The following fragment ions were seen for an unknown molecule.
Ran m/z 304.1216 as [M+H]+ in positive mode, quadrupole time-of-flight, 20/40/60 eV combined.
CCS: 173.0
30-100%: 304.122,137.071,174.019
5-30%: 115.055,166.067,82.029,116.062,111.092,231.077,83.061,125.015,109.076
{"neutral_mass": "303.1138", "diagnostic_ions": "125.015 = chlorobenzyl", "formula": "C16H18ClN3O", "groups": "amide, benzene ring, pyrazole, aryl chloride", "smiles": "CCc1nn(C)cc1C(=O)NC1CC1c1ccc(Cl)cc1"}
